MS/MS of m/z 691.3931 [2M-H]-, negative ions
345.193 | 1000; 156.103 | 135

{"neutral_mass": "346.2005", "formula": "C18H26N4O3", "name": "3-{1-[1-(pyrazin-2-yl)piperidine-4-carbonyl]piperidin-2-yl}propanoic acid", "smiles": "O=C(O)CCC1CCCCN1C(=O)C1CCN(c2cnccn2)CC1", "instrument": "Bruker timsTOF Pro 2", "collision_energy": "40 eV", "ccs": "261.2"}
